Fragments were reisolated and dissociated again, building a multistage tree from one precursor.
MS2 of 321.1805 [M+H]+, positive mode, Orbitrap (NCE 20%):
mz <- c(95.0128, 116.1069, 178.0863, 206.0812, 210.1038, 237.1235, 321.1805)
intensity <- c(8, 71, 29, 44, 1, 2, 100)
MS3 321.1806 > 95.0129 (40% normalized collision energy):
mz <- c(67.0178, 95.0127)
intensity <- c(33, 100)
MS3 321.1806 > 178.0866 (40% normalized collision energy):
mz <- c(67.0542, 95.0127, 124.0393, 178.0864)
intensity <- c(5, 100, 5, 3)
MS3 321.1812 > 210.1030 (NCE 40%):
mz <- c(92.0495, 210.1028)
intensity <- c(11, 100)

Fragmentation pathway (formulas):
C17H25N2O4+ -(C12H22N2O2)-> C5H3O2+
C17H25N2O4+ -(C7H13NO2)-> C10H12NO2+
Q: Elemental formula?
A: C17H24N2O4
Q: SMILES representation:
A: C1CC(C(=O)N(C)CC2CCCO2)CCN1C(=O)c1ccoc1
